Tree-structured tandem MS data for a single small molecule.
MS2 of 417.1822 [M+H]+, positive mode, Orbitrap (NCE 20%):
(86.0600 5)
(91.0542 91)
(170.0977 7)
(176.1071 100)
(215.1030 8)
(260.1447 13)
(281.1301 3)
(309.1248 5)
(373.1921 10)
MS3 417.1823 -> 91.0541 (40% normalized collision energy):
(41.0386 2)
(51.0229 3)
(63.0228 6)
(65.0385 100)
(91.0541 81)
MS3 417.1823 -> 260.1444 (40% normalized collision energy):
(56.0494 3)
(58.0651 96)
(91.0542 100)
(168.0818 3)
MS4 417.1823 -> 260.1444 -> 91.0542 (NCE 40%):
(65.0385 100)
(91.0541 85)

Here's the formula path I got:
C22H26FN2O5+ -(C15H19FN2O5)-> C7H7+
FORMULA: C22H25FN2O5
SMILES: CN(CCOc1ccccc1F)C(=O)C1CC(O)CN1C(=O)OCc1ccccc1
